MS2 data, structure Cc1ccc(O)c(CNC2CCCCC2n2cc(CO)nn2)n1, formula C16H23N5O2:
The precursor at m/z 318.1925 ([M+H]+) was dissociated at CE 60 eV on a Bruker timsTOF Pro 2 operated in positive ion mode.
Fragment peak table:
122.061: 100% <C7H8NO+>; 94.066: 91% <C6H8N+>; 81.071: 29% <C6H9+>; 98.097: 23% <C6H12N+>; 79.055: 13% <C6H7+>; 93.057: 9% <C6H7N+>; 95.050: 5%; 110.060: 5% <C6H8NO+>; 77.040: 4% <C6H5+>; 137.072: 3% <C7H9N2O+>
CCS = 171.8
